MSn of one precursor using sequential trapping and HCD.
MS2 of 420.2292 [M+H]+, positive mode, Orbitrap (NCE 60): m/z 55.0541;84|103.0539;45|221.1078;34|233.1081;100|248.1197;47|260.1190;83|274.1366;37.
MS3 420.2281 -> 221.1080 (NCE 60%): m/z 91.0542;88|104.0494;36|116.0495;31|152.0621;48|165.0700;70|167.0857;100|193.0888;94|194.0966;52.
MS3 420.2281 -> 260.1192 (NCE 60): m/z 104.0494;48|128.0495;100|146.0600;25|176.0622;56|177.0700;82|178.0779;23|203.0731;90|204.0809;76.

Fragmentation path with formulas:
C25H30N3O3+ -(C10H17NO3)-> C15H13N2+
C25H30N3O3+ -(C8H16O3)-> C17H14N3+
1. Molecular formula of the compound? C25H29N3O3
2. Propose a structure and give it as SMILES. CC(C)N(CCCCOCC(=O)O)c1cnc(-c2ccccc2)c(-c2ccccc2)n1
